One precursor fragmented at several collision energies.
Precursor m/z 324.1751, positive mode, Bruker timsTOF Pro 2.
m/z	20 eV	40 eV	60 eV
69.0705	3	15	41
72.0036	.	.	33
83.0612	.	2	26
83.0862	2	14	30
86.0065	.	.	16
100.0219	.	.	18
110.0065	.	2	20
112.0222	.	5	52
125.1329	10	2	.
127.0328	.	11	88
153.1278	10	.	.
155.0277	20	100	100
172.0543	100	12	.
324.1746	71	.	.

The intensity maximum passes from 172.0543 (C6H10N3OS+) at low energy to 155.0277 (C6H7N2OS+) at high energy.
{"adduct": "[M+H]+", "fragments": "172.0543 C6H10N3OS+, 155.0277 C6H7N2OS+, 153.1278 C10H17O+, 127.0328 C5H7N2S+, 112.0222 C5H6NS+, 110.0065 C5H4NS+, 100.0219 C4H6NS+, 83.0862 C6H11+", "formula": "C16H25N3O2S", "smiles": "Cc1nc(CNC(=O)CC2CCCC(C)(C)C2)sc1C(N)=O"}
